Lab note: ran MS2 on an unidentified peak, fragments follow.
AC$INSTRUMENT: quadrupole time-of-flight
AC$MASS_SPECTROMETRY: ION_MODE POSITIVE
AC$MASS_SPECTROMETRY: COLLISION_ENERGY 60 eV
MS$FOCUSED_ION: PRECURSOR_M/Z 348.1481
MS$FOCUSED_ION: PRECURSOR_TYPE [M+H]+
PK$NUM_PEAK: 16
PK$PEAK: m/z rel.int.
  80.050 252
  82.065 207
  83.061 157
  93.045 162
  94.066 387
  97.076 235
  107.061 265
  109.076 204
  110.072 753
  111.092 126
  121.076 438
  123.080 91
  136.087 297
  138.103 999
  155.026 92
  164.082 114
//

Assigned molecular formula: C18H22ClN3O2
What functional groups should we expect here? amide; benzene ring; pyrazole; aryl chloride
Which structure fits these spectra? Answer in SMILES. Cc1cc(OCCCC(=O)Nc2c3c(nn2C)CCC3)ccc1Cl
